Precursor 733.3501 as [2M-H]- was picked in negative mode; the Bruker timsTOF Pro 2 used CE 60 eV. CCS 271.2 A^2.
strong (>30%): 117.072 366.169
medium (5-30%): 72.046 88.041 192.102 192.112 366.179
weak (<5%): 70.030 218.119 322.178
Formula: C22H25NO4
Fragments: 366.169 C22H24NO4-, 192.102 C11H14NO2-, 117.072 C9H9-, 88.041 C3H6NO2-, 72.046 C3H6NO-
Smiles: Cc1ccccc1COC(C)C(=O)N1CC(C(=O)O)C(c2ccccc2)C1
